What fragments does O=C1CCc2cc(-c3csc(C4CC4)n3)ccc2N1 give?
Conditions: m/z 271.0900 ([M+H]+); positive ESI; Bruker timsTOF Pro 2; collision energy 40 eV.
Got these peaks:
- MEDIUM (5-30%): 132.0816, 143.0735, 149.0306, 150.0374, 175.0455 [C10H9NS+], 176.0538, 204.0476, 215.0640 [C12H11N2S+]
- LARGE (above 30% of base peak): 148.0223, 160.0765, 162.0377, 171.0688, 203.0402, 217.0794 [C12H13N2S+], 229.0798 [C13H13N2S+], 271.0902 [C15H15N2OS+]
